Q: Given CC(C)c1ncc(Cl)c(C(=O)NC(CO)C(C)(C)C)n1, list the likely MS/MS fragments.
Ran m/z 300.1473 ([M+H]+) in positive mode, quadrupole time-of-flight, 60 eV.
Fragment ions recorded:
ProductMz	rel. int.	Annotation
112.991	1.00	C4H2ClN2+
85.980	0.69
155.037	0.14	C7H8ClN2+
141.022	0.07	C6H6ClN2+
142.030	0.06
167.025	0.05
182.048	0.03	C8H9ClN3+
83.087	0.03	C6H11+
